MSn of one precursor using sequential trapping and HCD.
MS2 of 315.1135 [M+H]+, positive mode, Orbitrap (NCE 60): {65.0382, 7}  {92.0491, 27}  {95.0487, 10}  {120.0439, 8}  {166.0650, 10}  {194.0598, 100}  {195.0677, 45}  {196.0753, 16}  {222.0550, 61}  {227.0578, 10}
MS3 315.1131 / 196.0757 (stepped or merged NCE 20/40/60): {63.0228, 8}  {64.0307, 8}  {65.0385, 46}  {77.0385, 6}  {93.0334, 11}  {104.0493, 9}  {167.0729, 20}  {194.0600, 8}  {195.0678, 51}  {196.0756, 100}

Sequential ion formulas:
C20H15N2O2+, minus C7H5NO gives C13H10NO+
{"formula": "C20H14N2O2", "smiles": "O=C(Nc1ccccc1)c1ccc(-c2nc3ccccc3o2)cc1", "name": "4-(1,3-benzoxazol-2-yl)-N-phenylbenzamide"}
